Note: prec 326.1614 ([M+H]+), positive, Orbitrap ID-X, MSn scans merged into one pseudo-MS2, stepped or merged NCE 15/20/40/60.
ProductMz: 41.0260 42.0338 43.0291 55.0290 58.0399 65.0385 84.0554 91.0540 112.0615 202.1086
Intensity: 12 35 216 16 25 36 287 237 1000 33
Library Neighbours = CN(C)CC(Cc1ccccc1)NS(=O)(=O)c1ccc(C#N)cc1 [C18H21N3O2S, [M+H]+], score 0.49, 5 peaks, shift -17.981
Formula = C17H19N5O2
Diagnostic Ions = 91.0540 = benzyl/tropylium
Smiles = COc1cc(CNc2nnn(C)n2)ccc1OCc1ccccc1
